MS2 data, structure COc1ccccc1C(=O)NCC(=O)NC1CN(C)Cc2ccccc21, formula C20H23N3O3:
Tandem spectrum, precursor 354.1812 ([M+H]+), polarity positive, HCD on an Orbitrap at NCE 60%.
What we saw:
major, >30%: 144.0807 [C10H10N+],135.0439 [C8H7O2+],146.0963 [C10H12N+] | moderate, 5-30%: 105.0697 [C8H9+],95.0490 [C6H7O+],131.0728 [C9H9N+] | minor, <5%: 130.0650 [C9H8N+],79.0540 [C6H7+]
